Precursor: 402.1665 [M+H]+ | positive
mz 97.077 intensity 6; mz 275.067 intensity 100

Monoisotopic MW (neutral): 401.1585
Deduce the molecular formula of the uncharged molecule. C18H25F2N3O3S
Peak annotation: 275.067 C11H13F2N2O2S+; 97.077 C5H9N2+
Neutral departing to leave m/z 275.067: C7H13NO
Functional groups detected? amide, tertiary amine, sulfonamide, benzene ring, piperazine, aryl fluoride
Proposed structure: O=C(CN1CCN(S(=O)(=O)c2cc(F)ccc2F)CC1)NC1CCCCC1
MS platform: Bruker timsTOF Pro 2
Energy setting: 40 eV
CCS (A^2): 202.1
